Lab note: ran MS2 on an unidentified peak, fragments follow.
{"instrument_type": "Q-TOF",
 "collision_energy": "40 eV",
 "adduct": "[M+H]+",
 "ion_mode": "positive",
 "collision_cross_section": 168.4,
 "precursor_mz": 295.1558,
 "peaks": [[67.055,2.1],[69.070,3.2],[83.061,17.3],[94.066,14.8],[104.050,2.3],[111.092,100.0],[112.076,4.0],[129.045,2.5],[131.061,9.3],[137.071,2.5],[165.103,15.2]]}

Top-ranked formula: C17H18N4O. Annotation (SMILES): N#Cc1ccccc1N1CC(c2nc(C3CCCC3)no2)C1.
